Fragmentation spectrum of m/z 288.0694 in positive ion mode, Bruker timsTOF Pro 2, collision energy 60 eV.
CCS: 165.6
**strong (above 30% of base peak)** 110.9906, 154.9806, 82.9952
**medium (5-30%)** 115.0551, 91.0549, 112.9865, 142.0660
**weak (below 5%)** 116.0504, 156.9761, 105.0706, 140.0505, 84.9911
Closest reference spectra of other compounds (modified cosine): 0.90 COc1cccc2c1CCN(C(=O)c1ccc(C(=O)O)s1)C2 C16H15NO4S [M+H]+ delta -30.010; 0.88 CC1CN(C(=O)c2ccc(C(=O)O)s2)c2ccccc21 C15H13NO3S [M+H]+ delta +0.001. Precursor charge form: [M+H]+. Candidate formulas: C7H15ClFN5O2S (+0.8 ppm), C15H13NO3S (+1.8 ppm), C9H16Cl2FN3O2 (+6.1 ppm), C9H15F2NO5S (-6.2 ppm); 36 CHNOPSFCl formulas within 10 ppm. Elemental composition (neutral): C15H13NO3S. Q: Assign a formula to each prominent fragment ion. 154.9806 C6H3O3S+; 115.0551 C9H7+; 110.9906 C5H3OS+; 91.0549 C7H7+; 82.9952 C4H3S+. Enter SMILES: O=C(O)c1ccc(C(=O)N2CCc3ccccc3C2)s1. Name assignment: 5-(1,2,3,4-tetrahydroisoquinoline-2-carbonyl)thiophene-2-carboxylic acid.
